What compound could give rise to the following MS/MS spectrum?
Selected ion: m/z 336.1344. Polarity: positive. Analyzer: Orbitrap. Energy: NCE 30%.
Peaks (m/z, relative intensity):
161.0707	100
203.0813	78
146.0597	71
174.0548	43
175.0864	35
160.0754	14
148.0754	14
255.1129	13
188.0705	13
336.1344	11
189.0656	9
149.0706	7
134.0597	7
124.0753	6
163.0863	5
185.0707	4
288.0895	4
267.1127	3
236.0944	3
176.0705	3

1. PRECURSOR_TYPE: [M+H]+
2. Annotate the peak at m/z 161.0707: C9H9N2O+
3. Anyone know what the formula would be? C19H17N3O3
4. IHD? 13
5. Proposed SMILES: COc1ccccc1-c1cc(CNc2nc3cc(C)ccc3o2)on1
